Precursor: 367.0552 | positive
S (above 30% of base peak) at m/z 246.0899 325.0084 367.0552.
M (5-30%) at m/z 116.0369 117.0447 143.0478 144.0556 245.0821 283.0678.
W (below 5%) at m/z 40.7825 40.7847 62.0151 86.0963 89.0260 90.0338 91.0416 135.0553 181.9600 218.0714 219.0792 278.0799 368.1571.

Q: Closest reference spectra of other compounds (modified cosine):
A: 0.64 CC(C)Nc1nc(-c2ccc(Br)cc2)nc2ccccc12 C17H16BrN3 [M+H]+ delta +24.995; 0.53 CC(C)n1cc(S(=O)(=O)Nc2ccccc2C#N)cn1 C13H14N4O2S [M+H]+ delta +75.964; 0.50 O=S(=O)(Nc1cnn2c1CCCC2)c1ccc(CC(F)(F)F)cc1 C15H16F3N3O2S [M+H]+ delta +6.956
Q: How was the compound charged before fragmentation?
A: [M+H]+
Q: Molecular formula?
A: C18H15BrN4
Q: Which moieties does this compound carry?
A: benzene ring; imidazole; aryl bromide
Q: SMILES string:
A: CCCn1c(-c2ccc(Br)cc2)nc2nc3ccccc3nc21
Q: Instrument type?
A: Orbitrap ID-X, MSn scans merged into one pseudo-MS2
Q: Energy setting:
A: stepped or merged NCE 20/40/45/60
